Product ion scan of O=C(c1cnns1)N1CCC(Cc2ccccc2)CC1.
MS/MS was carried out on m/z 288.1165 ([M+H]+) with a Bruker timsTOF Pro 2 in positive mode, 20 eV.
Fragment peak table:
91.055[47.2][C7H7+] 117.071[18.8][C9H9+] 157.102[10.4][C12H13+] 159.117[10.7][C12H15+] 174.128[34.7][C12H16N+] 202.123[100.0][C13H16NO+] 232.116[9.6] 288.117[8.9][C15H18N3OS+]
Ion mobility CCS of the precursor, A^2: 172.7
